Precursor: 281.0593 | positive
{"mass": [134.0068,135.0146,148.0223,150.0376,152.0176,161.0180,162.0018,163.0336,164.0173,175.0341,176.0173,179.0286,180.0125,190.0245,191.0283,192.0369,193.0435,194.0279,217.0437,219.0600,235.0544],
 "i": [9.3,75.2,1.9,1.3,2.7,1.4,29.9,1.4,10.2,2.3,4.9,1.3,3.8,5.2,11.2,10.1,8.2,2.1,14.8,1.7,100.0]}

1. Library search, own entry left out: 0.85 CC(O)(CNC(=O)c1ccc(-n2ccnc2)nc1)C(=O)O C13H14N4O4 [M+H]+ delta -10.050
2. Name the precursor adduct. [M+H]+
3. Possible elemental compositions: C12H12N2O4S (+0.9 ppm), C11H14ClFO5 (+2.3 ppm), C9H10F2N2O6 (+4.8 ppm), C13H13FN2S2 (+5.7 ppm), C14H10F2O4 (-9.6 ppm); 51 CHNOPSFCl formulas within 10 ppm
4. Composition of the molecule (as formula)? C12H12N2O4S
5. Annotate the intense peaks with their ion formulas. 235.0544 C11H11N2O2S+; 217.0437 C11H9N2OS+; 191.0283 C9H7N2OS+; 162.0018 C8H4NOS+; 135.0146 C7H5NS+
6. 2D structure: CC(O)(CNC(=O)c1cnc2ccsc2c1)C(=O)O
7. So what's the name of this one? 2-hydroxy-2-methyl-3-({thieno[3,2-b]pyridin-6-yl}formamido)propanoic acid
8. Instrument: Bruker timsTOF Pro 2
9. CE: 40 eV
10. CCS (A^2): 165.3
